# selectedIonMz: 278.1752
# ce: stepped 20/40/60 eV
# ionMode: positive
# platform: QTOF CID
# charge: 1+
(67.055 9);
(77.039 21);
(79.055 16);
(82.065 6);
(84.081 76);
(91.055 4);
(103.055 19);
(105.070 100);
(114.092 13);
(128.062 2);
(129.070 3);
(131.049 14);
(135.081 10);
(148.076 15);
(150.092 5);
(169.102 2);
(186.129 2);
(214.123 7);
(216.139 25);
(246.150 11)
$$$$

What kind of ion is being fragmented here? [M+H]+
What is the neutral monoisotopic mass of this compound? 277.1678
Elemental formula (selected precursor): C16H24NO3+
What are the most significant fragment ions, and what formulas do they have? 216.139 C14H18NO+, 105.070 C8H9+, 84.081 C5H10N+
The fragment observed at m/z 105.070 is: C8H9+
For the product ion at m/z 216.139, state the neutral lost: C2H6O2
Do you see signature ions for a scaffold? 77.039 = phenyl
Molecular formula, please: C16H23NO3
How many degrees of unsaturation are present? 6
Functional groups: amide; methoxy; benzene ring
Proposed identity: N-[(1R,2S)-2-(methoxymethyl)cyclobutyl]-2-[3-(methoxymethyl)phenyl]acetamide
Canonical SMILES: COCc1cccc(CC(=O)NC2CCC2COC)c1
